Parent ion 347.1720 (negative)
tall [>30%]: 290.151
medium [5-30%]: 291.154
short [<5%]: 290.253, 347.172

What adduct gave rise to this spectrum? [M-H]-. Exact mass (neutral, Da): 348.1798. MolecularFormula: C17H24N4O4. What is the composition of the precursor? C17H23N4O4-. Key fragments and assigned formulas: 290.151 C15H20N3O3-. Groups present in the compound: amide, imide, alcohol, aniline nitrogen, urea, benzene ring, piperidine. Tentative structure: CNC(=O)NC(=O)CNc1cccc(C(=O)N2CCC(CO)CC2)c1. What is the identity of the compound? 1-[2-({3-[4-(hydroxymethyl)piperidine-1-carbonyl]phenyl}amino)acetyl]-3-methylurea. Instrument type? Bruker timsTOF Pro 2. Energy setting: 20 eV. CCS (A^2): 179.6.
